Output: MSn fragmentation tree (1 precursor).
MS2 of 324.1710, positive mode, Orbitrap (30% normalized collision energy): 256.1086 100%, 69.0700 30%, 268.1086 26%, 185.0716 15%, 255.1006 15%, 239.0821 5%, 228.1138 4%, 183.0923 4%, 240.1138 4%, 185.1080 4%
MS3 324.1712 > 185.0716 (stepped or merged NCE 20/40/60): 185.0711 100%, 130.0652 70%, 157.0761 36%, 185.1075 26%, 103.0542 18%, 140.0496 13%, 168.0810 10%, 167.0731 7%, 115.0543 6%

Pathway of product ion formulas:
C19H22N3O2+ -(C8H13NO)-> C11H9N2O+
{"adduct": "[M+H]+", "formula": "C19H21N3O2", "class": "Organic acids and derivatives > Carboxylic acids and derivatives > Amino acids, peptides, and analogues", "name": "neoechinulin A", "smiles": "C=CC(C)(C)c1[nH]c2ccccc2c1C=C1NC(=O)C(C)NC1=O"}
